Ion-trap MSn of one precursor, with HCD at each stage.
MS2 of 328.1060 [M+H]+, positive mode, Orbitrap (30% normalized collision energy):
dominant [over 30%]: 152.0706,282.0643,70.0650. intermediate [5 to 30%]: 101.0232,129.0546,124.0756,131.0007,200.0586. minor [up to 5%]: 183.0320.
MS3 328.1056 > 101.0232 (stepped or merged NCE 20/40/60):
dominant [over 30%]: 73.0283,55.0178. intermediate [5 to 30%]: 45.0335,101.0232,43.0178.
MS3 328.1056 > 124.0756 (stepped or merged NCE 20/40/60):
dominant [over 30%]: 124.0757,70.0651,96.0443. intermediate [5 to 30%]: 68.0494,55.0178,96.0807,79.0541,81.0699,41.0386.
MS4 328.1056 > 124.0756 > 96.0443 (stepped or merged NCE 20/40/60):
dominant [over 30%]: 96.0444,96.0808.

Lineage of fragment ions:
C14H19ClN3O4+ -(C10H14ClN3O)-> C4H5O3+
C14H19ClN3O4+ -(C7H9ClN2O3)-> C7H10NO+ -(C2H4)-> C5H6NO+
1. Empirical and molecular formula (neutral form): C14H18ClN3O4
2. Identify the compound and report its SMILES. n1cc(Cl)cnc1OC1CCN(C(=O)CCC(=O)OCC)C1
